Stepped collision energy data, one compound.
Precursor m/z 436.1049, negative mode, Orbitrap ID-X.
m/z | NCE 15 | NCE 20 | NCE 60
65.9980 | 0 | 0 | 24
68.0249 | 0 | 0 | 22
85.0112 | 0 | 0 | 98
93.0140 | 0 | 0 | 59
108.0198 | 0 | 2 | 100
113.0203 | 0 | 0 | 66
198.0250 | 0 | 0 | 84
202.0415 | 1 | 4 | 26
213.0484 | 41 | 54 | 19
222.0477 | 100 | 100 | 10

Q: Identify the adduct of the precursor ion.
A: [M-H]-
Q: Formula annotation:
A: C22H17F2N5OS
Q: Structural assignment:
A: CC(c1nc(-c2ccc(C#N)cc2)cs1)C(O)(Cn1cncn1)c1cc(F)ccc1F
Q: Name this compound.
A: Isavuconazole
